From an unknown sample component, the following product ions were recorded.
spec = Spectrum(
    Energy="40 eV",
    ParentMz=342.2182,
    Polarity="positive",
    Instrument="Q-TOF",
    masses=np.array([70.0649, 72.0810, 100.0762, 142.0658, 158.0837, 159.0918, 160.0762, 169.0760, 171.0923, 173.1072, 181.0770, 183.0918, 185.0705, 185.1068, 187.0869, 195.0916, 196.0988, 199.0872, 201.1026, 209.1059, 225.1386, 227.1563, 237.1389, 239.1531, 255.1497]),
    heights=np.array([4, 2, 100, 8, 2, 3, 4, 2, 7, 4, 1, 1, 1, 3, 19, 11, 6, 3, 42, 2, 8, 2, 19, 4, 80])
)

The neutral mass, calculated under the [M+H]+ assumption, is 342.2182 - 1.0073 = 341.2109 Da.
10 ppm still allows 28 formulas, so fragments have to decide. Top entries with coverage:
C11H29FN7O2P +1.4 ppm, 94%
C20H27N3O2 +1.7 ppm, 99%
C10H25F2N9O2 +2.9 ppm, 91%
C18H32NO3P -3.1 ppm, 78%
Looks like C20H27N3O2 is the answer: fragments fit, +1.7 ppm, RDBE 9.
Formulas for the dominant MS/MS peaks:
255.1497 C16H19N2O+, loss of morpholine (C4H9NO)
237.1389 C16H17N2+, loss of C4H11NO2
201.1026 C12H13N2O+, loss of C8H15NO
187.0869 C11H11N2O+, loss of C9H17NO
100.0762 C5H10NO+, loss of C15H18N2O; methylene-morpholinium
Substructures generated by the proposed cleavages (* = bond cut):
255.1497 *CC1CCCN(c2nc3ccccc3cc2CO)C1
237.1389 *Cc1cc2ccccc2nc1N1CCCC(C*)C1
100.0762 *CN1CCOCC1
In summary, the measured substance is OCc1cc2ccccc2nc1N1CCCC(CN2CCOCC2)C1, of composition C20H27N3O2.
